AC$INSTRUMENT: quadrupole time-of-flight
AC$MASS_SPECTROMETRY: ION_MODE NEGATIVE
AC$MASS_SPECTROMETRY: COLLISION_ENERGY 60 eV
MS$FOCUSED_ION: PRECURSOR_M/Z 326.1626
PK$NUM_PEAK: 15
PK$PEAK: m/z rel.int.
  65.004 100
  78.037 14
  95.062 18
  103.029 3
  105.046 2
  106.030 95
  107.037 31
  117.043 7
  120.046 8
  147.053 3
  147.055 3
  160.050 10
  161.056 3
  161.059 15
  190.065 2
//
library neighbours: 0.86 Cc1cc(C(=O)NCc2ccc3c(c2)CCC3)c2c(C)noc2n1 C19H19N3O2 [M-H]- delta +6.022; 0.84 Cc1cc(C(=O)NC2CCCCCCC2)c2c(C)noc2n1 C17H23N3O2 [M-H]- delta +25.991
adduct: [M-H]-
formula: C17H21N5O2
fragments: 160.050 C8H6N3O-, 103.029 C6H3N2-, 95.062 C5H7N2-, 78.037 C5H4N-, 65.004 C4HO-
smiles: Cc1cc(C)n(CCCNC(=O)c2cc(C)nc3onc(C)c23)n1
